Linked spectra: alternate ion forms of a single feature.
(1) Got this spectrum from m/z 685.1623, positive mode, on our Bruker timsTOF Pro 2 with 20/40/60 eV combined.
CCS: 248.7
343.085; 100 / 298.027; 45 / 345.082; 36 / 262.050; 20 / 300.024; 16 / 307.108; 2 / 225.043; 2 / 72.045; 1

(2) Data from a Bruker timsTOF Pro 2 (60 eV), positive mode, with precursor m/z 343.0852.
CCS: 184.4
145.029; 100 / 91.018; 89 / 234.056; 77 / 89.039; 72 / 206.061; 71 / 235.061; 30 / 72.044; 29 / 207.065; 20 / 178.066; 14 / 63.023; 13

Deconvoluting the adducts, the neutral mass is 342.0775 from 685.1623 as [2M+H]+; 342.0779 from 343.0852 as [M+H]+.
Formula: C18H15ClN2O3
Fragments: from the [2M+H]+ precursor, 343.085 C18H16ClN2O3+, 298.027 C16H9ClNO3+, 262.050 C16H8NO3+
Smiles: CN(C)C(=O)c1ccc(Cl)c(NC(=O)c2cc3ccccc3o2)c1
